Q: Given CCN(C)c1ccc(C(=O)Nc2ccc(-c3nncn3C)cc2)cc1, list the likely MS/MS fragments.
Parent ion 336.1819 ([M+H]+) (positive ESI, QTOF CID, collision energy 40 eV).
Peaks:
# Peak m/z;I [%];ion
105.057;4;C7H7N+
132.082;6;C9H10N+
134.061;11;C8H8NO+
134.097;10;C9H12N+
162.092;100;C10H12NO+
175.099;5;C9H11N4+
201.079;7;C10H9N4O+
336.180;7;C19H22N5O+
CCS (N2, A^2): 193.8
